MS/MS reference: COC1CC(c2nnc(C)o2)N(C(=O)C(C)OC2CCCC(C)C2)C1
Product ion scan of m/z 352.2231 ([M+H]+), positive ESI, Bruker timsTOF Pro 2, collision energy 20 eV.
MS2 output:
100.076=0.17 C5H10NO+ / 172.097=0.09 C8H14NO3+ / 184.108=0.22 C8H14N3O2+ / 238.119=0.04 C11H16N3O3+ / 256.129=1.00 C11H18N3O4+ / 352.223=0.04 C18H30N3O4+
Collision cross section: 181.4
